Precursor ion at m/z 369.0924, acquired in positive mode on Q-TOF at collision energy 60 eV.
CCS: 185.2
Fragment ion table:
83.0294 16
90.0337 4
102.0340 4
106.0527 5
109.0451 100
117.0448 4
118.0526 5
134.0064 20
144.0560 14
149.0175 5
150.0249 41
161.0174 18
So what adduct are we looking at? [M+H]+
Exact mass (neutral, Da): 368.0856
Formula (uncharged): C17H13FN6OS
What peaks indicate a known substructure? 109.0451 = fluorobenzyl
Output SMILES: c1ccc(CNC(=O)CSc2nc3ccccc3c3nnnn23)c(F)c1
Which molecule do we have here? N-[(2-fluorophenyl)methyl]-2-{[1,2,3,4]tetrazolo[1,5-c]quinazolin-5-ylsulfanyl}acetamide
